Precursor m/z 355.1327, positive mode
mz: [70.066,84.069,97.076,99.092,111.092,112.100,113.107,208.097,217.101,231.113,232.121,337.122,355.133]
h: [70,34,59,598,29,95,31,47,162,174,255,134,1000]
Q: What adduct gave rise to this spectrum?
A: [M+H]+
Q: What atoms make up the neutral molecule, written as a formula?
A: C16H22N2O5S
Q: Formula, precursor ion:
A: C16H23N2O5S+
Q: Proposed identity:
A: 3-{2-[4-(cyclopropanesulfonyl)piperazin-1-yl]ethoxy}benzoic acid
Q: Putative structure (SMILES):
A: C(COc1cccc(C(=O)O)c1)N1CCN(S(=O)(=O)C2CC2)CC1
Q: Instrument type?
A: Bruker timsTOF Pro 2
Q: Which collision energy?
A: 20/40/60 eV combined
Q: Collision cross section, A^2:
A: 184.1
